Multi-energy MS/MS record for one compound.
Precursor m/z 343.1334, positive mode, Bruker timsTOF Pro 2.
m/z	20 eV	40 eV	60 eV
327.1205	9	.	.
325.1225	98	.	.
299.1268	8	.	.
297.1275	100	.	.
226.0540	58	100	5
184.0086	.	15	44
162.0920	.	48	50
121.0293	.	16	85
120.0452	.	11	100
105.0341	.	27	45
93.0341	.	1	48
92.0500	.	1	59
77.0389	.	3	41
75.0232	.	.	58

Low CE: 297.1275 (C14H21N2O3S+) most intense. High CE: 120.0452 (C7H6NO+) most intense.
{"adduct": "[M+H]+", "fragments": "325.1225 C15H21N2O4S+; 297.1275 C14H21N2O3S+; 226.0540 C10H12NO3S+; 162.0920 C10H12NO+; 120.0452 C7H6NO+; 105.0341 C7H5O+; 92.0500 C6H6N+; 77.0389 C6H5+", "formula": "C15H22N2O5S", "smiles": "CC(C)NS(=O)(=O)c1ccc(C(=O)NCC(C)(C)C(=O)O)cc1", "name": "2,2-dimethyl-3-({4-[(propan-2-yl)sulfamoyl]phenyl}formamido)propanoic acid"}
